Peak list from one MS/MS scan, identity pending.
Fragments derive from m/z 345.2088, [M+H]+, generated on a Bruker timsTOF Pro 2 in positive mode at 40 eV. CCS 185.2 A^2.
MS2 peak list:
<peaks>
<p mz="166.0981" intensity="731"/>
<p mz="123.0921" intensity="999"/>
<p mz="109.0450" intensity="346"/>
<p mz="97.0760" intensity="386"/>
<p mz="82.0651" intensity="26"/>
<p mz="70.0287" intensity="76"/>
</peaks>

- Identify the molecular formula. C19H25FN4O
- Detected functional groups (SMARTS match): urea, benzene ring, pyrazole, aryl fluoride
- SMILES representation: Cc1nn(C)cc1C(C)NC(=O)N(Cc1ccc(F)cc1)CC1CC1
- Best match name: 1-(cyclopropylmethyl)-3-[1-(1,3-dimethyl-1H-pyrazol-4-yl)ethyl]-1-[(4-fluorophenyl)methyl]urea
